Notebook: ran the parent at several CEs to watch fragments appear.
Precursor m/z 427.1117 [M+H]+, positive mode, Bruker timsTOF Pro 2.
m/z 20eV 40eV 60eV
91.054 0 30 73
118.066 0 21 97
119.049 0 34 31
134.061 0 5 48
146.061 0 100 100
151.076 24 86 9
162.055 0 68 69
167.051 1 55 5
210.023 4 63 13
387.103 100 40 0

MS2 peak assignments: 387.103 C19H19N2O5S+; 167.051 C9H8FO2+; 162.055 C9H8NO2+; 119.049 C8H7O+; 91.054 C7H7+
Give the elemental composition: C19H20F2N2O5S
Which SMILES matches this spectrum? COc1cc(CCNS(=O)(=O)c2ccc3c(c2)CCC(=O)N3)ccc1OC(F)F
Name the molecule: N-{2-[4-(difluoromethoxy)-3-methoxyphenyl]ethyl}-2-oxo-1,2,3,4-tetrahydroquinoline-6-sulfonamide
